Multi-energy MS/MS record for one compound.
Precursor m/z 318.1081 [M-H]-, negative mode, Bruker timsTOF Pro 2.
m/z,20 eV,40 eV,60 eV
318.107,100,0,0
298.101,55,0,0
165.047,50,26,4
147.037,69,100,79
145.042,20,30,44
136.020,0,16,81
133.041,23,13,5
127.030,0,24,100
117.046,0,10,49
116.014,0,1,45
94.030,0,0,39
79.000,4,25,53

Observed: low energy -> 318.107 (C13H15F3N3O3-) base peak; high energy -> 127.030 (C8H3N2-) base peak.
FORMULA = C13H16F3N3O3
SMILES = O=C(NCc1cccnc1OCC(F)(F)F)C1CC(O)CN1
